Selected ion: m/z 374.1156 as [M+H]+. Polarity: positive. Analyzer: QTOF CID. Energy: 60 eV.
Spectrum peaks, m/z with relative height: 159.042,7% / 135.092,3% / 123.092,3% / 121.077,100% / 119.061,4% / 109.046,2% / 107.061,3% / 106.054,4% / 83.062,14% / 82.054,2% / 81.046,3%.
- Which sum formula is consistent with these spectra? C16H18F3N3O2S
- Proposed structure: FC(F)(F)c1ccccc1CS(=O)(=O)NCC1CCn2ccnc2C1
